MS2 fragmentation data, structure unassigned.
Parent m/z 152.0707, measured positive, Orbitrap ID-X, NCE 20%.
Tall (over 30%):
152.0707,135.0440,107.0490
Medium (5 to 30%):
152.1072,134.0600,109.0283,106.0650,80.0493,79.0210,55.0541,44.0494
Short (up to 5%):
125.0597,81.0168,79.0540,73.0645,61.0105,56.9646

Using [M+H-H2O]+, the arithmetic 152.0707 + 17.0033 gives 169.0740 Da for M.
Of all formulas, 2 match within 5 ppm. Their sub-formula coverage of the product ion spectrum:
C8H11NO3 +0.6 ppm, 96%
Consensus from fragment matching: C8H11NO3 (+0.6 ppm error, RDBE 4).
Fragment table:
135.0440 C8H7O2+, loss of ammonia (H3N)
134.0600 C8H8NO+, loss of water (H2O)
109.0283 C6H5O2+, loss of C2H5N
107.0490 C7H7O+, loss of CH3NO
106.0650 C7H8N+, loss of CH2O2
79.0540 C6H7+, loss of C2H3NO2
44.0494 C2H6N+, loss of C6H4O2
Fragmentation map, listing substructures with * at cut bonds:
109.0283 *c1ccc(O)c(O)c1
What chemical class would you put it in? Benzenediols
Answer: norepinephrine; C8H11NO3; NCC(O)c1ccc(O)c(O)c1
